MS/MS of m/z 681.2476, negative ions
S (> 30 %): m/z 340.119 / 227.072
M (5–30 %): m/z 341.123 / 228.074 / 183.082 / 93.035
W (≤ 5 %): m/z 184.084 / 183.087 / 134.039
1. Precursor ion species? [2M-H]-
2. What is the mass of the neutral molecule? 341.1263
3. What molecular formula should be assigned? C19H19NO5
4. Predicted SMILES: O=C(O)C1COCCN1C(=O)c1ccc(COc2ccccc2)cc1
5. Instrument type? Bruker timsTOF Pro 2
6. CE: 20/40/60 eV combined
7. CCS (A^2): 255.7
